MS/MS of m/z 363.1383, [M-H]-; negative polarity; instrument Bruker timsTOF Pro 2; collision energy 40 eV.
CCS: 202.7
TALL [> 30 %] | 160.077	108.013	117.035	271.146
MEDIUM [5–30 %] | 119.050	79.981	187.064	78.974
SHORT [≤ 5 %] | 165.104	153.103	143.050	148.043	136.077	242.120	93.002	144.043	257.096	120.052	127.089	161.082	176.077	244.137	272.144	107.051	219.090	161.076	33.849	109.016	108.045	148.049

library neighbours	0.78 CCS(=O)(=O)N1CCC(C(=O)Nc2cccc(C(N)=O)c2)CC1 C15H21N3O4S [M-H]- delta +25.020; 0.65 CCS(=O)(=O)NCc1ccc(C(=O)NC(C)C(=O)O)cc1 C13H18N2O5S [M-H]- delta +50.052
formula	C18H24N2O4S
fragments	160.077 C10H10NO-, 117.035 C8H5O-, 108.013 C2H6NO2S-
smiles	CCS(=O)(=O)N1CCC(C(=O)NC(C)c2cc3ccccc3o2)CC1
